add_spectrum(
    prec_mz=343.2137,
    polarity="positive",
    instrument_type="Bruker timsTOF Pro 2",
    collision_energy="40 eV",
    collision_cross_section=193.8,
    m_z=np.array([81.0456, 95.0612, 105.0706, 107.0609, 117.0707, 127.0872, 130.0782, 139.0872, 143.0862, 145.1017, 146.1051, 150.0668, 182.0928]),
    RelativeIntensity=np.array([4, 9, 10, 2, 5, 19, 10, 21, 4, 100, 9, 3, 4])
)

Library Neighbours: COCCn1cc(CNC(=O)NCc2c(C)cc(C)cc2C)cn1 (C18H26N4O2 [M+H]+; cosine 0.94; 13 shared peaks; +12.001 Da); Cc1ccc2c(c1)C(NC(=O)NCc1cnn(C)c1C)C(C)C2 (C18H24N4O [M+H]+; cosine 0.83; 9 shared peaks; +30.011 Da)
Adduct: [M+H]+
Formula: C19H26N4O2
Fragments: 145.1017 C11H13+; 139.0872 C7H11N2O+; 127.0872 C6H11N2O+
Smiles: COCCn1cc(CNC(=O)NC2c3cc(C)ccc3CC2C)cn1
Name: 1-(2,6-dimethyl-2,3-dihydro-1H-inden-1-yl)-3-{[1-(2-methoxyethyl)-1H-pyrazol-4-yl]methyl}urea
